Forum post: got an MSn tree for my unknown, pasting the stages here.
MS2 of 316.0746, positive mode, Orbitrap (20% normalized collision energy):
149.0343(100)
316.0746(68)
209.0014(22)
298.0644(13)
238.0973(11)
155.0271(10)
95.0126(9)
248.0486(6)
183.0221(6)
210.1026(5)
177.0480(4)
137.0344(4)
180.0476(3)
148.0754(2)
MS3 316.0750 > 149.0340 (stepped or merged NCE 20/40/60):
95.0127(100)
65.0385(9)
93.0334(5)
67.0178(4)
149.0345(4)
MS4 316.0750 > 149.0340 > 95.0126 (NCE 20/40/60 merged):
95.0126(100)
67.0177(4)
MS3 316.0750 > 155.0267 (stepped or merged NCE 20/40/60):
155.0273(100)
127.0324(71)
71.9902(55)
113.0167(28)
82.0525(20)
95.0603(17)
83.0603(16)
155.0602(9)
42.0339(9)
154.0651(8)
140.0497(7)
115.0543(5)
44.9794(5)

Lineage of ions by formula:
C15H14N3O3S+ -(C9H7NO2)-> C6H7N2OS+
{"adduct": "[M+H]+", "formula": "C15H13N3O3S", "smiles": "Cc1ccccc1NC(=O)CSc1nnc(-c2ccco2)o1"}
